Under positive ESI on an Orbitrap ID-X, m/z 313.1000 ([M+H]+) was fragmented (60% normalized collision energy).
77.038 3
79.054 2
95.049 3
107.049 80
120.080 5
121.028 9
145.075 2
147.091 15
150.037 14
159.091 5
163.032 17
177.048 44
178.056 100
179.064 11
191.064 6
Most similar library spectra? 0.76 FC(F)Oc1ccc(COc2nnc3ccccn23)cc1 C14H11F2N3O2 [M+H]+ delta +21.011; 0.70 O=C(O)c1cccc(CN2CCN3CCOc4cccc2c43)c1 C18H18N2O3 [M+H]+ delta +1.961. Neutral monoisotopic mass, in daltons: 312.0932. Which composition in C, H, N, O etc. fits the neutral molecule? C17H16N2O2S. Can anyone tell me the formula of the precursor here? C17H17N2O2S+. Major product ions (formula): 191.064 C10H11N2S+, 179.064 C9H11N2S+, 178.056 C9H10N2S+, 177.048 C9H9N2S+, 163.032 C8H7N2S+, 147.091 C9H11N2+, 121.028 C7H5O2+, 107.049 C7H7O+. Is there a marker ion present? 77.038 = phenyl. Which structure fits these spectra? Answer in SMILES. Cc1cc2nc(SCC(=O)c3ccc(O)cc3)[nH]c2cc1C.
